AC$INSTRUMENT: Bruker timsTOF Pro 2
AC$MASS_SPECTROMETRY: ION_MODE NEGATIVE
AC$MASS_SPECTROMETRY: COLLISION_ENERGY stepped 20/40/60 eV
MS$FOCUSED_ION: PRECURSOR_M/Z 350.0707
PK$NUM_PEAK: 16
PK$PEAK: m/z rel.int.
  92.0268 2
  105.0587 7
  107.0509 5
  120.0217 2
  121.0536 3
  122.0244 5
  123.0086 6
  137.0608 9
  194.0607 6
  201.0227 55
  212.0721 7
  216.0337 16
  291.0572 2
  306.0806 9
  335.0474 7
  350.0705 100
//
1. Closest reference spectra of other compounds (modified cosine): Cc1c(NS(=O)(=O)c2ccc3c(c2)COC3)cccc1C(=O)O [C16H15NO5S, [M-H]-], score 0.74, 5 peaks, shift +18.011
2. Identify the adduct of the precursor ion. [M-H]-
3. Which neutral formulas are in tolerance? C10H16F3NO9 (+0.7 ppm), C16H17NO6S (+0.9 ppm), C16H14FNO7 (+7.3 ppm), C15H18N3O3PS (-7.6 ppm), C16H15ClF5N (-9.5 ppm); 102 CHNOPSFCl formulas within 10 ppm
4. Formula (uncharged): C16H17NO6S
5. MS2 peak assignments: 216.0337 C8H10NO4S-, 201.0227 C8H9O4S-, 137.0608 C8H9O2-
6. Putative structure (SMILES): COc1ccc(OC)c(S(=O)(=O)Nc2cccc(C(=O)O)c2C)c1
